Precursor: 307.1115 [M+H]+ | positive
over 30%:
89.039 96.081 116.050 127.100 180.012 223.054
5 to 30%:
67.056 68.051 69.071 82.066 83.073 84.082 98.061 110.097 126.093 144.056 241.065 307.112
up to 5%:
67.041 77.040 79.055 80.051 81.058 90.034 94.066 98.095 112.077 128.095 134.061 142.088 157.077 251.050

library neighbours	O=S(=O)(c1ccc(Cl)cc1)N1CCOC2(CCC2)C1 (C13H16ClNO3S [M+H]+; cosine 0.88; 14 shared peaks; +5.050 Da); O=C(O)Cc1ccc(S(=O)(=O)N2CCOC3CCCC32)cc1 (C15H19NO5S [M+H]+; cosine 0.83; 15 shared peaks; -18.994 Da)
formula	C15H18N2O3S
groups	nitrile; sulfonamide; benzene ring
smiles	Cc1cc(S(=O)(=O)N2CCOCC3(CC3)C2)ccc1C#N
instrument	Bruker timsTOF Pro 2
collision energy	20/40/60 eV combined
ccs	170.7
